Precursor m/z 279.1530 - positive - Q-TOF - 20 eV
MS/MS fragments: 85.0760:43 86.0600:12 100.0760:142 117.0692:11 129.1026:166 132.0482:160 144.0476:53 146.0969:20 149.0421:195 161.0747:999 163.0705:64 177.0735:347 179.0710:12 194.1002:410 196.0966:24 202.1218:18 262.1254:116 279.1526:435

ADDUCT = [M+H]+
NEUTRAL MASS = 278.1453
FORMULA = C15H22N2OS
PRECURSOR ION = C15H23N2OS+
FRAGMENTS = 194.1002 C11H16NS+; 177.0735 C11H13S+; 161.0747 C6H13N2OS+
SMILES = CC(CN)C(=O)N1CCSC(C)C1c1ccccc1
